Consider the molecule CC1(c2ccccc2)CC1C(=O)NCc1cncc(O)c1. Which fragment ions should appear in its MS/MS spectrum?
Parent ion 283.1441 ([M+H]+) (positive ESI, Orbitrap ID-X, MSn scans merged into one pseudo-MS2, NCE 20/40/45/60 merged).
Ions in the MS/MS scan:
53.039,"131"(C4H5+)  54.034,"87"(C3H4N+)  55.018,"53"(C3H3O+)  65.038,"54"(C5H5+)  68.013,"37"(C3H2NO+)  80.049,"158"(C5H6N+)  91.054,"248"(C7H7+)  96.044,"47"(C5H6NO+)  108.044,"254"(C6H6NO+)  109.052,"278"(C6H7NO+)  115.054,"117"(C9H7+)  116.062,"38"(C9H8+)  123.055,"93"(C6H7N2O+)  125.071,"415"(C6H9N2O+)  128.062,"54"(C10H8+)  131.085,"396"(C10H11+)  141.070,"103"(C11H9+)  144.057,"115"(C10H8O+)  159.080,"167"(C11H11O+)  283.144,"1000"(C17H19N2O2+)
